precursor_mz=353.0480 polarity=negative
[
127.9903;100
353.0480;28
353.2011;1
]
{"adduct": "[M-H]-", "formula": "C14H15ClN4O3S", "precursor_ion": "C14H14ClN4O3S-", "smiles": "CC1CCn2ncc(C(=O)NS(=O)(=O)c3ccc(Cl)cn3)c2C1", "instrument": "Orbitrap ID-X", "collision_energy": "NCE 20"}
